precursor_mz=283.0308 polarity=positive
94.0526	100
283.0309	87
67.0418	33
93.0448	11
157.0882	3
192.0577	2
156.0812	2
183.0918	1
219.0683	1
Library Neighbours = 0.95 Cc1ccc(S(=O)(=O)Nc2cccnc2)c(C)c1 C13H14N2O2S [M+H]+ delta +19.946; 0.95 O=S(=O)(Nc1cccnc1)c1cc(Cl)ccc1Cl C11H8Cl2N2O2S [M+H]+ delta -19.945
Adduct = [M+H]+
Neutral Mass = 282.0230
Candidate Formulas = C12H11ClN2O2S (+1.9 ppm), C9H15Cl2F3S (+4.1 ppm), C9H9ClF2N2O4 (+5.8 ppm), C8H15N2O3PS2 (-9.4 ppm); 59 CHNOPSFCl formulas within 10 ppm
Formula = C12H11ClN2O2S
Groups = sulfonamide; benzene ring; pyridine; aryl chloride
Smiles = Cc1ccc(S(=O)(=O)Nc2cccnc2)c(Cl)c1
Instrument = Bruker timsTOF Pro 2
Collision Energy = stepped 20/40/60 eV
Ccs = 161.7
